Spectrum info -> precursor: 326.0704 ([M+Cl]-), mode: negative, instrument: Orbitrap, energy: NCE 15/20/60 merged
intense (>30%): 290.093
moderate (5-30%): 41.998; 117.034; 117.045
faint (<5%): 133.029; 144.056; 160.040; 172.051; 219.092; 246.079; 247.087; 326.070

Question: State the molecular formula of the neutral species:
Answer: C17H13N3O2
Question: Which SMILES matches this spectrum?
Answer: O=C(NCc1nc2ccccc2[nH]1)c1coc2ccccc12
